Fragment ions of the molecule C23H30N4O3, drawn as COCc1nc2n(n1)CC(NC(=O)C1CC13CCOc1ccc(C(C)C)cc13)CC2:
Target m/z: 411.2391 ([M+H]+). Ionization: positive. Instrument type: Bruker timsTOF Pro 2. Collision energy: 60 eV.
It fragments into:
ms2 = [
    (107.061,68,"C6H7N2+"),
    (122.072,64,"C6H8N3+"),
    (134.072,999,"C7H8N3+"),
    (136.087,96,"C7H10N3+"),
    (141.070,46,"C11H9+"),
    (157.065,114,"C11H9O+"),
    (159.081,52,"C11H11O+"),
    (169.065,50,"C12H9O+"),
    (171.081,56,"C12H11O+"),
    (186.068,80,"C10H8N3O+"),
    (187.076,88,"C12H11O2+"),
    (199.076,84,"C13H11O2+")
]
Ion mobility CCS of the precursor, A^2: 212.9
